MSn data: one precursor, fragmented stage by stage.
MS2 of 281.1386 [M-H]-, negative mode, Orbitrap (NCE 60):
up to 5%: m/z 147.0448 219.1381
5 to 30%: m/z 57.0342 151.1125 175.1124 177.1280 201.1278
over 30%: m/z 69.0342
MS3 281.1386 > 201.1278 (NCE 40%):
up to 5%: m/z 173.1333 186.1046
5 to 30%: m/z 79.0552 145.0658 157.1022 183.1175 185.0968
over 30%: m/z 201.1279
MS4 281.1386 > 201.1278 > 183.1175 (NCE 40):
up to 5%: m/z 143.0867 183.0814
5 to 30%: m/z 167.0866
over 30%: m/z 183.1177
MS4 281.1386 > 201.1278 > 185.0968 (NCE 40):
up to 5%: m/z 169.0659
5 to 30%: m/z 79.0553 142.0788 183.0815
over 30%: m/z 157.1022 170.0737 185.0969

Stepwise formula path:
C15H21O5- -(CH4O4)-> C14H17O- -(H2O)-> C14H15-
C15H21O5- -(CH4O4)-> C14H17O- -(CH4)-> C13H13O-
{"formula": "C15H22O5", "np_class": "Terpenoids > Sesquiterpenoids > Lactarane sesquiterpenoids", "smiles": "C1C2C(CC1(C)C)C(O)C1=C(CC2(C)O)C(=O)OC1O", "name": "Lactarolide a"}
